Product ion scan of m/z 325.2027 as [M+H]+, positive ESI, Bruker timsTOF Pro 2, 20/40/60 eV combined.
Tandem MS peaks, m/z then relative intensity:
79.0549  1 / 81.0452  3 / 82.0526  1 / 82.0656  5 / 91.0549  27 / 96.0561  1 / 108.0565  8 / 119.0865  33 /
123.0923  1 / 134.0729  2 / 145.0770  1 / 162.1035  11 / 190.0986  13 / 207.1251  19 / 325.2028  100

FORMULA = C19H24N4O
SMILES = CC(C)(NC(=O)C1CCN(c2cnccn2)CC1)c1ccccc1
